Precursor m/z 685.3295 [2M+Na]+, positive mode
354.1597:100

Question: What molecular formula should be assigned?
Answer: C18H22FN3O2
Question: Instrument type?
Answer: Bruker timsTOF Pro 2
Question: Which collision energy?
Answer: 40 eV
Question: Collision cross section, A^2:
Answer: 269.9
